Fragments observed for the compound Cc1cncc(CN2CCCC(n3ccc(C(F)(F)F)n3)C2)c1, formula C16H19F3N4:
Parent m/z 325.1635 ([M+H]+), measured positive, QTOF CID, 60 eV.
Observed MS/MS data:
77.0397:40.6 C6H5+,78.0346:2.1 C5H4N+,79.0551:28.9 C6H7+,92.0501:3.7 C6H6N+,93.0584:15.0,96.0819:3.3 C6H10N+,106.0661:100.0 C7H8N+,108.0816:37.8 C7H10N+
Collision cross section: 169.1
